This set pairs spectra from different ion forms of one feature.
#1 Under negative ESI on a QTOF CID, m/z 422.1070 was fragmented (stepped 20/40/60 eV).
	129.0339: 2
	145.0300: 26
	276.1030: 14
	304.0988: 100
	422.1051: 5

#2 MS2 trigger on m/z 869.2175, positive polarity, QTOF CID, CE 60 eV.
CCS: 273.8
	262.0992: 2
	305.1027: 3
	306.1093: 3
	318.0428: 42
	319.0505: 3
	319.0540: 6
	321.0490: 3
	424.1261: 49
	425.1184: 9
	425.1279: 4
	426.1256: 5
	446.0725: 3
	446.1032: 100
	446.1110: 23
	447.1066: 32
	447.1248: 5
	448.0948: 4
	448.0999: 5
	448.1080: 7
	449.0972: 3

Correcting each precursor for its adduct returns 423.1143 from 422.1070 as [M-H]-; 423.1141 from 869.2175 as [2M+Na]+.
FORMULA	C23H21NO5S
FRAGMENTS	from the [M-H]- precursor, 304.0988 C19H14NO3-; 276.1030 C18H14NO2-; 145.0300 C9H5O2-
SMILES	CCc1ccc(C2c3c(oc4ccccc4c3=O)C(=O)N2C2CCS(=O)(=O)C2)cc1
